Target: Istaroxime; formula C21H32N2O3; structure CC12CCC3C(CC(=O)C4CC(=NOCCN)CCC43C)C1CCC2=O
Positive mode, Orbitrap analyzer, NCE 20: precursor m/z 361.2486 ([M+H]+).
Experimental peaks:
44.0495 [22] [C2H6N+], 62.0599 [30] [C2H8NO+], 282.1858 [16] [C19H24NO+], 300.1963 [43] [C19H26NO2+], 301.2041 [48] [C19H27NO2+], 302.2119 [100] [C19H28NO2+], 318.2068 [19] [C19H28NO3+], 361.2487 [59] [C21H33N2O3+]
